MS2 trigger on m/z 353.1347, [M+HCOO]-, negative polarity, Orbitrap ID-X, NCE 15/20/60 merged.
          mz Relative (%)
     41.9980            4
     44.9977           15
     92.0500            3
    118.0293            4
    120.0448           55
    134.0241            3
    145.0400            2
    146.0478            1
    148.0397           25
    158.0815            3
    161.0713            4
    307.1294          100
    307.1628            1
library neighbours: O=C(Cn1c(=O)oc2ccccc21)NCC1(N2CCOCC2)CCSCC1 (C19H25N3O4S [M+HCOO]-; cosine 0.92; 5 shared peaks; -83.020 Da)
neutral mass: 308.1372
formula: C15H20N2O5
fragments: 307.1294 C15H19N2O5-; 148.0397 C8H6NO2-; 120.0448 C7H6NO-
smiles: o1c(=O)n(CC(=O)NCC(C)(O)CCOC)c2ccccc12
